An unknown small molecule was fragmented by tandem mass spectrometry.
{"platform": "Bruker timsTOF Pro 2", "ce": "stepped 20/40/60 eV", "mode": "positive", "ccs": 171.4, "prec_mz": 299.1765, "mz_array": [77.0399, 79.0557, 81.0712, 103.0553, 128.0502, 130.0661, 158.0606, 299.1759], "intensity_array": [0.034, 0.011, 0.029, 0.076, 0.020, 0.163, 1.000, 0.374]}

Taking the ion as [M+H]+, the neutral mass is 299.1765 - 1.0073 = 298.1692 Da.
There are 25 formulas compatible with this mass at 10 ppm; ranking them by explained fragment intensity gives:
C18H22N2O2 +3.7 ppm, 100%
C9H24FN6O2P +3.3 ppm, 93%
C8H20F2N8O2 +5.0 ppm, 93%
C13H23ClN6 +6.5 ppm, 86%
Note: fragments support C18H22N2O2 best. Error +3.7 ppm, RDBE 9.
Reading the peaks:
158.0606 C10H8NO+, loss of C8H15NO
130.0661 C9H8N+, loss of C9H15NO2; indolylmethyl (quinolinium)
77.0399 C6H5+, loss of C12H18N2O2; phenyl
Which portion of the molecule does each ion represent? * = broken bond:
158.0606 *C(=O)c1cn(C)c2ccccc12
130.0661 *c1cn(C)c2ccccc12
Structure: Cn1cc(C(=O)N2CCOCC2C2CCC2)c2ccccc21 (C18H22N2O2).
